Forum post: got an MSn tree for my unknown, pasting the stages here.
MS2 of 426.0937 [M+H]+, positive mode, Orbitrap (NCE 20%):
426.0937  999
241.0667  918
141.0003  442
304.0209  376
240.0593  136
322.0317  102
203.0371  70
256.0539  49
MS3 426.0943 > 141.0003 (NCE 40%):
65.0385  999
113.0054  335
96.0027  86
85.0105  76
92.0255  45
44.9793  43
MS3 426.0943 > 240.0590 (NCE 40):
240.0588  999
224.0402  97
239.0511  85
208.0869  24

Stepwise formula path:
C21H20N3O3S2+ -(C15H15N3OS)-> C6H5O2S+
C21H20N3O3S2+ -(C8H10O3S)-> C13H10N3S+
formula	C21H19N3O3S2
smiles	CCOc1ccccc1S(=O)(=O)Nc1cccc(-c2nc3cccnc3s2)c1C
